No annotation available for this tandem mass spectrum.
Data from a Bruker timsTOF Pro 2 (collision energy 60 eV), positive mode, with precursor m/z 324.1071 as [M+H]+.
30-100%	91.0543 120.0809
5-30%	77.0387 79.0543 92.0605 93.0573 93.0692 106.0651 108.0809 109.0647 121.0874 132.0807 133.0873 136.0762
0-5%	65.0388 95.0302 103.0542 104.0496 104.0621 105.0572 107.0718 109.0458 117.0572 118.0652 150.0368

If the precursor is [M+H]+, then M = 324.1071 - 1.0073 = 323.0998 Da.
formula_candidates=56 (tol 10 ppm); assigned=C16H18FNO3S; error=+2.1 ppm; rdbe=8
Fragment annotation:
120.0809 C8H10N+, loss of C8H9FO3S
108.0809 C7H10N+, loss of C9H9FO3S
106.0651 C7H8N+, loss of C9H11FO3S
91.0543 C7H7+, loss of C9H12FNO3S
77.0387 C6H5+, loss of C10H14FNO3S; phenyl
Structural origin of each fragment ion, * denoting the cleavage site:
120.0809 *N(C)c1ccc(C)cc1
91.0543 *c1ccc(C)cc1
Confirmed: Cc1ccc(N(C)S(=O)(=O)CCOc2ccc(F)cc2)cc1 (C16H18FNO3S).
